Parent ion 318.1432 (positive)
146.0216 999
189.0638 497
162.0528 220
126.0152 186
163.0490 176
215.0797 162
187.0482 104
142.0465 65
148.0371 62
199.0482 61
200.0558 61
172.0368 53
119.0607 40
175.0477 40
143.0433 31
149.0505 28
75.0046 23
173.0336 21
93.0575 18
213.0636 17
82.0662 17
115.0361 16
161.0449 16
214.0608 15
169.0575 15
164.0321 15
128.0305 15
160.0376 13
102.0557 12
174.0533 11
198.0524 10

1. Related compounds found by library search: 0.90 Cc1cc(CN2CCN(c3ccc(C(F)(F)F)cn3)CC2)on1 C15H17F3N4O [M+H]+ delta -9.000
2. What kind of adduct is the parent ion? [M+H]+
3. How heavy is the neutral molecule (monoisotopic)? 317.1351
4. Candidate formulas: C14H18F3N3O2 (+2.6 ppm), C17H17F2N3O (+6.2 ppm), C9H25ClN5O3P (-7.7 ppm); 38 CHNOPSFCl formulas within 10 ppm
5. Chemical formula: C14H18F3N3O2
6. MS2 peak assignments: 215.0797 C10H10F3N2+; 189.0638 C8H8F3N2+; 187.0482 C8H6F3N2+; 146.0216 C6H3F3N+; 126.0152 C6H2F2N+
7. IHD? 6
8. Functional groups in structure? ester; tertiary amine; pyridine; piperazine; trifluoromethyl
9. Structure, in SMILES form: CCOC(=O)CN1CCN(c2ccc(C(F)(F)F)cn2)CC1
10. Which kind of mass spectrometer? Bruker timsTOF Pro 2
11. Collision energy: 60 eV
12. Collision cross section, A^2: 174.3
